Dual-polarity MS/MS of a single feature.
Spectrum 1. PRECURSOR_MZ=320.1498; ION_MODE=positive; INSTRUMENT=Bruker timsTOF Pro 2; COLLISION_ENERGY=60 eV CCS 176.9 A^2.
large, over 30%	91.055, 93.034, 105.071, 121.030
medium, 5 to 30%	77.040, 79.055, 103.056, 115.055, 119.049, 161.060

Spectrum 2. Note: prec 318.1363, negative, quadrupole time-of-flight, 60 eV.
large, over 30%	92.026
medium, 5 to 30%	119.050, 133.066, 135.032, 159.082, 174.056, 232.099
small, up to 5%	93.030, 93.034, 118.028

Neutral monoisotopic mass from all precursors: 319.1425 from 320.1498 as [M+H]+, 319.1436 from 318.1363 as [M-H]-.
1. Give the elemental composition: C17H21NO5
2. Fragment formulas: from the [M+H]+ precursor, 121.030 C7H5O2+, 105.071 C8H9+, 93.034 C6H5O+, 91.055 C7H7+, 79.055 C6H7+
3. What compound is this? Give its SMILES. N(C(=O)c1ccc(OCC=C)cc1)C1(CC(=O)O)CCOCC1
